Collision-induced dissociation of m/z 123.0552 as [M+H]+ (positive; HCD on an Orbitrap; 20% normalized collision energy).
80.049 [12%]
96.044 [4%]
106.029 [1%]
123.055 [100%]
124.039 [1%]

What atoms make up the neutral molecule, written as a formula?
C6H6N2O
What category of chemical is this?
Pyridines and derivatives / Pyridinecarboxylic acids and derivatives
What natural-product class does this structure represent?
Alkaloids; Nicotinic acid alkaloids; Pyridine alkaloids
Best-matching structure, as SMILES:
NC(=O)c1cccnc1
Substance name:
nicotinamide
In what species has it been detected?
Homo sapiens, Crocus sativus and 4 more
